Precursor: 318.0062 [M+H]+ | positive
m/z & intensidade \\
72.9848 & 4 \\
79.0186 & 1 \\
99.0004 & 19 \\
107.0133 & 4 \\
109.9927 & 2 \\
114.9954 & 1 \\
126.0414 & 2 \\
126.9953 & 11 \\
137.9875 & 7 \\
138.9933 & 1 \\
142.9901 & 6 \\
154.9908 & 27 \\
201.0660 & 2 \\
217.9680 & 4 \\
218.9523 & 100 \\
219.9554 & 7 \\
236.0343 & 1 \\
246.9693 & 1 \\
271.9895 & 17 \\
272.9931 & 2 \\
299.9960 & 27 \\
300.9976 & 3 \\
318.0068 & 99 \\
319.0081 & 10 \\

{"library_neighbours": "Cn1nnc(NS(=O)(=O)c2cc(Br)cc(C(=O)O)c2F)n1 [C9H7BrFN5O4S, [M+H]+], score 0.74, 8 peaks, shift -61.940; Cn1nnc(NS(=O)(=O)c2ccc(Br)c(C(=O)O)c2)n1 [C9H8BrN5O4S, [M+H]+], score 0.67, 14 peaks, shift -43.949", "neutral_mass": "316.9986", "formula": "C9H8ClN5O4S", "neutral_losses": "H2O (water) to 299.9960", "smiles": "Cn1nnc(NS(=O)(=O)c2ccc(C(=O)O)c(Cl)c2)n1", "instrument": "Bruker timsTOF Pro 2", "collision_energy": "stepped 20/40/60 eV", "ccs": "170.0"}
